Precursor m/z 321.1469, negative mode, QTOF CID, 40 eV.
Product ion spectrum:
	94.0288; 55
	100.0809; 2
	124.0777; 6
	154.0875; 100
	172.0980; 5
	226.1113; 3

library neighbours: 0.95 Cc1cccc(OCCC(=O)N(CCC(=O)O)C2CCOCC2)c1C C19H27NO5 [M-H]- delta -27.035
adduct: [M-H]-
neutral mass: 322.1529
formula: C16H22N2O5
smiles: O=C(O)CCN(C(=O)CCn1ccccc1=O)C1CCOCC1
